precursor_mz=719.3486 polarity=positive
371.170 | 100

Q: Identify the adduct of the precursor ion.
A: [2M+Na]+
Q: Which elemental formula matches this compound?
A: C17H24N4O4
Q: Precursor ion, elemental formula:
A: C34H48N8NaO8+
Q: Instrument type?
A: Bruker timsTOF Pro 2
Q: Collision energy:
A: 40 eV
Q: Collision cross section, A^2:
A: 248.1
